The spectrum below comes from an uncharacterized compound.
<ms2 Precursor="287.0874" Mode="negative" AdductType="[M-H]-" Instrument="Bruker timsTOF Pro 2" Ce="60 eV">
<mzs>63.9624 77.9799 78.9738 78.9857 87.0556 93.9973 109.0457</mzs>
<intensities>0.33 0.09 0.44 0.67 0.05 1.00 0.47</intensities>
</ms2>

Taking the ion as [M-H]-, the neutral mass is 287.0874 + 1.0073 = 288.0947 Da.
Of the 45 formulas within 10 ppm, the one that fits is C12H17FN2O3S (+1.0 ppm, RDBE 5).
Fragment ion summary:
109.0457 C7H6F-, loss of C5H10N2O3S
93.9973 CH4NO2S-, loss of C11H12FNO
78.9857 CH3O2S-, loss of C11H13FN2O
78.9738 HNO2S-, loss of C12H15FNO
63.9624 O2S-, loss of C12H16FN2O
Annotation: CC(NS(C)(=O)=O)C(=O)NCCc1ccc(F)cc1, C12H17FN2O3S
